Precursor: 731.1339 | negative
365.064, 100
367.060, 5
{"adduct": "[2M-H]-", "neutral_mass": "366.0708", "formula": "C16H18N2O4S2", "instrument": "Bruker timsTOF Pro 2", "collision_energy": "20 eV", "ccs": "245.5"}
